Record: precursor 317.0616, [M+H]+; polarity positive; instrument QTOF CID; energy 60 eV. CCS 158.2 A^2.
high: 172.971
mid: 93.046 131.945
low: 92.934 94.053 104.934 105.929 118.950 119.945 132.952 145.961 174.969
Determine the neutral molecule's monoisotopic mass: 316.0535. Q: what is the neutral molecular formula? C11H17BrN4O2. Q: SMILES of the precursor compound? COC1CC(C(N)=O)N(Cc2c(Br)cnn2C)C1.
